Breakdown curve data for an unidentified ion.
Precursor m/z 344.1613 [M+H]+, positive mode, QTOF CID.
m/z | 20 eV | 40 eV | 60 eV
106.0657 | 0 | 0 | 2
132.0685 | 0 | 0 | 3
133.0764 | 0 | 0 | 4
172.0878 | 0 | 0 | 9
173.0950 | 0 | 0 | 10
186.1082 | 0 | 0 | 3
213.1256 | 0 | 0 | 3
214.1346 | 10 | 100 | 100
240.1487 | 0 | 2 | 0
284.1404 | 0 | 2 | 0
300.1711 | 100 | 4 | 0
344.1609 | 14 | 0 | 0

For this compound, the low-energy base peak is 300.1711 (C17H22N3O2+) and the high-energy base peak is 214.1346 (C13H16N3+).
Give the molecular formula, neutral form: C18H21N3O4
Identify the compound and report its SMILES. COC(C)(C(=O)O)C(=O)Nc1cccc(-c2cn3c(n2)CCCC3)c1
